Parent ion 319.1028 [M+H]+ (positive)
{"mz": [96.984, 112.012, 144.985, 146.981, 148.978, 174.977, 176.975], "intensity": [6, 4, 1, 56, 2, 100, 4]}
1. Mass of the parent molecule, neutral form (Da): 318.0947
2. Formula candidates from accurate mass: C14H17ClF2N2O2 (+2.7 ppm), C18H14N4S (+5.0 ppm), C9H18Cl2F2N6 (+5.4 ppm); 66 CHNOPSFCl formulas within 10 ppm
3. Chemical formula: C14H17ClF2N2O2
4. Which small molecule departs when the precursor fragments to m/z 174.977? C7H16N2O
5. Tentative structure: c1c(F)c(C(=O)NCC(C)(C)C(=O)NCC)cc(F)c1Cl
6. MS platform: Bruker timsTOF Pro 2
7. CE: 60 eV
8. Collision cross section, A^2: 172.0
